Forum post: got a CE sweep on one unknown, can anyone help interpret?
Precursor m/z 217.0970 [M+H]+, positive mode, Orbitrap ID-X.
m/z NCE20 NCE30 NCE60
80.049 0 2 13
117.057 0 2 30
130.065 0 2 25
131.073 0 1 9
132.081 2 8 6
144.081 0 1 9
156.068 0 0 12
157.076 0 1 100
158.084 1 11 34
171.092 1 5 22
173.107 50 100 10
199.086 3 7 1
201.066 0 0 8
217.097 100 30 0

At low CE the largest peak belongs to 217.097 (C12H13N2O2+); by high CE, 157.076 (C10H9N2+) is largest.
Formula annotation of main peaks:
173.107 C11H13N2+, 171.092 C11H11N2+, 158.084 C10H10N2+, 157.076 C10H9N2+, 156.068 C10H8N2+, 80.049 C5H6N+
Elemental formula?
C12H12N2O2
Identify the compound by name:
2,5-dimethyl-1-(pyridin-3-yl)-1H-pyrrole-3-carboxylic acid
Molecular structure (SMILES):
Cc1cc(C(=O)O)c(C)n1-c1cccnc1
